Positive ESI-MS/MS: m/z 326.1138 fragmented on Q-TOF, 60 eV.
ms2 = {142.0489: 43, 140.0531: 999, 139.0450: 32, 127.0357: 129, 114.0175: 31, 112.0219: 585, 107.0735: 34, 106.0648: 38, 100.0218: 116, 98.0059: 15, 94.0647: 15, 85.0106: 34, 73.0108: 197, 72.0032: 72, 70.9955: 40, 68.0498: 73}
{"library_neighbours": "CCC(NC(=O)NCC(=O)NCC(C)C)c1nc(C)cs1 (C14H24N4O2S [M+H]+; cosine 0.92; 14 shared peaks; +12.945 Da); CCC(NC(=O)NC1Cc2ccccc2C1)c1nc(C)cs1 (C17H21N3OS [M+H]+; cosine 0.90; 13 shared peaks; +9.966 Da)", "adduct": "[M+H]+", "candidate_formulas": "C15H17F2N3OS (+1.5 ppm), C10H17F6N3S (+5.5 ppm), C11H20ClN3O6 (+7.6 ppm); 57 CHNOPSFCl formulas within 10 ppm", "formula": "C15H17F2N3OS", "precursor_ion": "C15H18F2N3OS+", "fragments": "140.0531 C7H10NS+, 127.0357 C7H5F2+, 112.0219 C5H6NS+", "smiles": "CCC(NC(=O)NCc1cc(F)cc(F)c1)c1nc(C)cs1"}
